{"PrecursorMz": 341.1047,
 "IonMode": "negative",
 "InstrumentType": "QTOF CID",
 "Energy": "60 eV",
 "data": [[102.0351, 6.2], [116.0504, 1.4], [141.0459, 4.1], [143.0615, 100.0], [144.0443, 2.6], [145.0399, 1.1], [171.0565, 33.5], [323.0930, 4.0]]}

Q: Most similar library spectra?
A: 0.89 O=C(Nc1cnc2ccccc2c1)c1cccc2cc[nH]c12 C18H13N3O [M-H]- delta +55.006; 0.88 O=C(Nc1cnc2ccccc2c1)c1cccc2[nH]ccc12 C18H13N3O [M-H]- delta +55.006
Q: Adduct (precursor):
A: [M-H]-
Q: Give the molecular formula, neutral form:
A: C20H14N4O2
Q: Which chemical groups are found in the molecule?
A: amide, benzene ring, pyridine
Q: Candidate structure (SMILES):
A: O=C(Nc1cccc2cccnc12)c1ccc(-c2ccccn2)[nH]c1=O
Q: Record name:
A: 6-oxo-N-(quinolin-8-yl)-1,6-dihydro-[2,2'-bipyridine]-5-carboxamide
